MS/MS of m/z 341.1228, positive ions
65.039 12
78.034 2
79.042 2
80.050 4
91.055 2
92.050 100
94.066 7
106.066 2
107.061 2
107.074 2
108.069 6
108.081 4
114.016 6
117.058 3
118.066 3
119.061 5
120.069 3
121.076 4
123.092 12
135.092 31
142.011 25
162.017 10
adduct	[M+H]+
candidate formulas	C17H19ClF2N2O (+0.4 ppm), C15H15F3N4O2 (+2.4 ppm), C12H19ClF6N2 (+4.2 ppm), C17H18F2O5 (+9.7 ppm); 76 CHNOPSFCl formulas within 10 ppm
formula	C15H15F3N4O2
precursor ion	C15H16F3N4O2+
fragments	162.017 C6H3F3NO+; 119.061 C7H7N2+; 108.069 C6H8N2+
smiles	CN(C)c1ncccc1CNC(=O)c1ccc(C(F)(F)F)c(=O)[nH]1
instrument	Bruker timsTOF Pro 2
collision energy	60 eV
ccs	178.8
